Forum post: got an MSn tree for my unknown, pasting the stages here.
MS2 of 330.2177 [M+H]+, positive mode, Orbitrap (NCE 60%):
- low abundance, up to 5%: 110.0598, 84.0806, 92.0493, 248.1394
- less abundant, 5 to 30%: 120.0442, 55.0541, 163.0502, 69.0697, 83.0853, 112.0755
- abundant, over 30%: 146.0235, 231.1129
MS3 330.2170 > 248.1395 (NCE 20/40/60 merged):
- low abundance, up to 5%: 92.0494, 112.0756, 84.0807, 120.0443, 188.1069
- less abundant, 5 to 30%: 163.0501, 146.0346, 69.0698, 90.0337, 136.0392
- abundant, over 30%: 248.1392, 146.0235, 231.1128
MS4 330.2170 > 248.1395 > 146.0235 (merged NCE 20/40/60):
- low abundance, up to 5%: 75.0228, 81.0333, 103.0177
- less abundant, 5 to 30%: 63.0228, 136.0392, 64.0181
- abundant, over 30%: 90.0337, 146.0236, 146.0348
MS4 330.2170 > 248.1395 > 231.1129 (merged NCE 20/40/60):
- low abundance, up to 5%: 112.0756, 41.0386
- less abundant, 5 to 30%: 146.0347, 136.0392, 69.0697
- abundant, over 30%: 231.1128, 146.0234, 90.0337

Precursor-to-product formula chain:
C19H28N3O2+ -(C6H10)-> C13H18N3O2+ -(C5H14N2)-> C8H4NO2+
C19H28N3O2+ -(C6H10)-> C13H18N3O2+ -(H3N)-> C13H15N2O2+
FORMULA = C19H27N3O2
SMILES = O=C(Nc1cccc(C(=O)N2CCCCC2)c1)NC1CCCCC1
NAME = N-cyclohexyl-N'-[3-(1-piperidinylcarbonyl)phenyl]urea
